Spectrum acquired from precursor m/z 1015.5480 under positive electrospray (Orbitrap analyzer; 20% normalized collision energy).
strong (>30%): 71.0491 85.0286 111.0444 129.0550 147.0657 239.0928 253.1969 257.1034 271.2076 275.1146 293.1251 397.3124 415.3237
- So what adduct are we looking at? [M+H]+
- From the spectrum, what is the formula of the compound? C51H82O20
- Which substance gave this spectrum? Formosanin C
- Tentative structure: O1C(CO)C(OC2OC(C)C(OC3OC(C)C(O)C(O)C3O)C(O)C2O)C(O)C(OC2OC(C)C(O)C(O)C2O)C1OC1CCC2(C)C(=CCC3C2CCC2(C)C3CC3OC4(CCC(C)CO4)C(C)C32)C1
